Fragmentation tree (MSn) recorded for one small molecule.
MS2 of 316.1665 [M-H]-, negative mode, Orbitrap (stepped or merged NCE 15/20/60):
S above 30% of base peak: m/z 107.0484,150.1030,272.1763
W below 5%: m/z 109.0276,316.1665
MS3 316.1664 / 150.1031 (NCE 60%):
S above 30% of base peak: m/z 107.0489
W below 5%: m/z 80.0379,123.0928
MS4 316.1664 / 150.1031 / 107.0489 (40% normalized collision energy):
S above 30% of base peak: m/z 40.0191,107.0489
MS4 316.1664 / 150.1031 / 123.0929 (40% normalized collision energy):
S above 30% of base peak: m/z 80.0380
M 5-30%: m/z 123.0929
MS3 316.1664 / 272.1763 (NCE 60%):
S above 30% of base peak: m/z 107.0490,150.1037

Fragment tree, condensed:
C17H22N3O3-, minus C9H10O3 gives C8H12N3-, minus C3H7 gives C5H5N3-
C17H22N3O3-, minus C9H10O3 gives C8H12N3-, minus CHN gives C7H11N2-
C17H22N3O3-, minus CO2 gives C16H22N3O-
State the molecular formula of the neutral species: C17H23N3O3. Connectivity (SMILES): CC(C)Cc1ncc(NC(=O)C2(C(=O)O)CC3(CCC3)C2)cn1.
